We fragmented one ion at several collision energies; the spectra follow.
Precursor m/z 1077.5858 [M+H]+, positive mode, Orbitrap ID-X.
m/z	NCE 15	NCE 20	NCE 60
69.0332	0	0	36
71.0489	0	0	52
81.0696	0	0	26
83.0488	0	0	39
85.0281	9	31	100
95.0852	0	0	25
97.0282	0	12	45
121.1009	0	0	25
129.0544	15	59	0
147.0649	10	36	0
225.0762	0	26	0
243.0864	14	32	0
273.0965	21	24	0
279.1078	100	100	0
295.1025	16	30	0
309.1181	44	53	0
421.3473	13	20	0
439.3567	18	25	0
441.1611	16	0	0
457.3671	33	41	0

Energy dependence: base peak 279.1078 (C11H19O8+) at low CE -> 85.0281 (C4H5O2+) at high CE.
FORMULA	C53H88O22
CLASS	Triterpenoids
SMILES	CC1OC(OC2C(OC3COC(OC4CCC5(C)C(CCC6(C)C5CCC57OCC8(CCC(C)(CO)CC85)C(O)CC67C)C4(C)C)C(OC4OC(CO)C(O)C(O)C4O)C3O)OC(CO)C(O)C2O)C(O)C(O)C1O
NAME	ardisicrenoside A
